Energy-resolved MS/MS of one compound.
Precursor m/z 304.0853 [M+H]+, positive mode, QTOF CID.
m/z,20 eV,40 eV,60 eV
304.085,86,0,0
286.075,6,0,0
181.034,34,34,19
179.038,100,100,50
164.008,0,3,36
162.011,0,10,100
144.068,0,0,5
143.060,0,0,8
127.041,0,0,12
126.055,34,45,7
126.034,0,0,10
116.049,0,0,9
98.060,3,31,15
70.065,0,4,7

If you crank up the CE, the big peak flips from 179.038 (C9H8ClN2+) to 162.011 (C9H5ClN+).
- List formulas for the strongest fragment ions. 179.038 C9H8ClN2+; 162.011 C9H5ClN+; 127.041 C9H5N+; 126.055 C6H8NO2+; 126.034 C9H4N+; 98.060 C5H8NO+
- Chemical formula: C15H14ClN3O2
- SMILES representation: O=C1CC(C(=O)Nc2ccc3cccc(Cl)c3n2)CCN1
